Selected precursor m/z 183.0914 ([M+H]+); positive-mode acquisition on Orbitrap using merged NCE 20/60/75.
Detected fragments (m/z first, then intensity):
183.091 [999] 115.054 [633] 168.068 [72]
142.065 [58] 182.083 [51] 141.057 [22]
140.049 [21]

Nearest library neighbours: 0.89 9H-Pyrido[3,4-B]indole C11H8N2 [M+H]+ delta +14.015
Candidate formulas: C12H10N2 (-1.5 ppm)
Proposed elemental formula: C12H10N2
What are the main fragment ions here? 182.083 C12H10N2+, 168.068 C11H8N2+
What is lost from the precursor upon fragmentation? CH3 (a methyl radical) to 168.068
Natural-product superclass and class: Alkaloids; Tryptophan alkaloids; Carboline alkaloids
Name: Harman
Structure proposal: Cc1nccc2c1[nH]c1ccccc12
